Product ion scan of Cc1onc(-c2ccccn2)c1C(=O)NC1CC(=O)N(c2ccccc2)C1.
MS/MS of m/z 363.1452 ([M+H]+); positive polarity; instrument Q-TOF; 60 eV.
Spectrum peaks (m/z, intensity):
large [30-100%] | 78.035; 104.050; 117.053; 132.082; 145.040; 160.076
medium [5-30%] | 77.040; 105.071; 115.055; 118.065; 130.065; 187.051
Ion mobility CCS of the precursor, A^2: 188.7
